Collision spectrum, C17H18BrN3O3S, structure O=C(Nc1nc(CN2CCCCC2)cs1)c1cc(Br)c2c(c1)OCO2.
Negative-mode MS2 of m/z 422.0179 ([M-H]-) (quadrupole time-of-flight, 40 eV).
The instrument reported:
n,ProductMz,Height
1,78.9194,10
2,97.9941,4
3,170.9446,7
4,195.0827,9
5,195.0892,5
6,198.0442,5
7,216.0023,7
8,229.0040,3
9,229.0099,12
10,238.9445,5
11,266.9398,94
12,266.9513,15
13,266.9826,4
14,267.9379,4
15,308.1059,4
16,337.9357,12
17,339.9451,4
18,379.0085,3
19,395.0105,2
20,422.0197,100
